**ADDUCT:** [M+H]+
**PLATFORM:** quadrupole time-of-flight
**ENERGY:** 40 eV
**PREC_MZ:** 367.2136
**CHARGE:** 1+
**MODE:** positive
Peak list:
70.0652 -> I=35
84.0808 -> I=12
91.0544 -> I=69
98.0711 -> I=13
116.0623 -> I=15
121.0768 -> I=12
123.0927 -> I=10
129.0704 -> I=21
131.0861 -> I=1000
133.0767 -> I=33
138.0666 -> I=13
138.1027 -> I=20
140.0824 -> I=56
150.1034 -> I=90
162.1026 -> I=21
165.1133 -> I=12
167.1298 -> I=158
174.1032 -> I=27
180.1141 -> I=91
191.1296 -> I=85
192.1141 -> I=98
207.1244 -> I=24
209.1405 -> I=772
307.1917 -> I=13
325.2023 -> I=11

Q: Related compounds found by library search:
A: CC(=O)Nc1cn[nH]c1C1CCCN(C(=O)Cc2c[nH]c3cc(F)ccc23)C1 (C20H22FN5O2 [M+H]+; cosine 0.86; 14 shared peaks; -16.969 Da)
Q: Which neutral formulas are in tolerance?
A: C21H26N4O2 (+2.0 ppm), C17H32ClFN2O3 (-6.1 ppm), C18H27F5N2 (-8.5 ppm), C21H31FO2S (+9.4 ppm); 42 CHNOPSFCl formulas within 10 ppm
Q: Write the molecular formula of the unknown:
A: C21H26N4O2
Q: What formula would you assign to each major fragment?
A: 209.1405 C10H17N4O+, 167.1298 C8H15N4+, 131.0861 C10H11+
Q: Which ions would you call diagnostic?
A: 91.0544 = benzyl/tropylium
Q: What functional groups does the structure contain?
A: amide; benzene ring; piperidine; pyrazole
Q: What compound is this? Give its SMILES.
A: C(C)(=O)Nc1cn[nH]c1C1CCCN(C(=O)C2CCCc3ccccc32)C1
Q: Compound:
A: N-{3-[1-(1,2,3,4-tetrahydronaphthalene-1-carbonyl)piperidin-3-yl]-1H-pyrazol-4-yl}acetamide
